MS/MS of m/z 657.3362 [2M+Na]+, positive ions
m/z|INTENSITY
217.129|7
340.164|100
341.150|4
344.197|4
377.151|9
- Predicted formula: C17H23N3O3
- Which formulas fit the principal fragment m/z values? 340.164 C17H23N3NaO3+
- Which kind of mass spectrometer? Bruker timsTOF Pro 2
- Which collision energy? 40 eV
- CCS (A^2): 251.3
